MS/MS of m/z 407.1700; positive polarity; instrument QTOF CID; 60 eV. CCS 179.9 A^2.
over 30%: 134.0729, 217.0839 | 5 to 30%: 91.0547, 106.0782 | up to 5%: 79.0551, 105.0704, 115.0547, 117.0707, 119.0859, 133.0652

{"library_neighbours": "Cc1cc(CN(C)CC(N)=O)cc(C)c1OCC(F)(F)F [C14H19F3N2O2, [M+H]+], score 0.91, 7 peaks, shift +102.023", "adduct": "[M+H]+", "neutral_mass": "406.1617", "formula": "C20H21F3N4O2", "diagnostic_ions": "91.0547 = benzyl/tropylium", "groups": "tertiary amine, benzene ring, pyridine, trifluoromethyl", "smiles": "Cc1cc(CN(C)Cc2nc(-c3ccccn3)no2)cc(C)c1OCC(F)(F)F"}
